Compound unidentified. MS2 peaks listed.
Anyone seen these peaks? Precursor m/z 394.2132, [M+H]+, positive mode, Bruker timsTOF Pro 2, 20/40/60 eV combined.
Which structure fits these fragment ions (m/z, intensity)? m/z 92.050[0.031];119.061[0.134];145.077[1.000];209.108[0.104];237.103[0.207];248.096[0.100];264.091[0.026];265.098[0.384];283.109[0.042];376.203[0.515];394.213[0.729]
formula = C23H27N3O3
smiles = N1(C(=O)c2cccc(OCc3cn4cc(C)ccc4n3)c2)CCCC1C(C)(C)O
